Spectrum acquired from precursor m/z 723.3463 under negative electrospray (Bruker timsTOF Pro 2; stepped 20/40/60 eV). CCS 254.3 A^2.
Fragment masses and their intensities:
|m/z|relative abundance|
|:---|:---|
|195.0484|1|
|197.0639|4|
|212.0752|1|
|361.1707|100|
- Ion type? [2M-H]-
- Precursor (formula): C36H51N8O4S2-
- Formula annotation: C18H26N4O2S
- Unsaturation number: 8
- Tentative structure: CCC(C)c1ccc(S(=O)(=O)N2CCCC(c3n[nH]c(C)n3)C2)cc1
